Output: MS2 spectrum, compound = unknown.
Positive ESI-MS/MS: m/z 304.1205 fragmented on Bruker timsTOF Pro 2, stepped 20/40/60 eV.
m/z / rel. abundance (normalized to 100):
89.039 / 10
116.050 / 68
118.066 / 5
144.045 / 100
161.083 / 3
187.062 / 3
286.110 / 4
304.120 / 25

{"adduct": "[M+H]+", "neutral_mass": "303.1120", "precursor_ion": "C17H14N5O+", "fragments": "144.045 C9H6NO+, 118.066 C8H8N+, 116.050 C8H6N+", "formula": "C17H13N5O", "rdbe": "14", "groups": "amide; benzene ring; indole", "smiles": "O=C(Nc1cccc(-c2nnc[nH]2)c1)c1cccc2cc[nH]c12"}
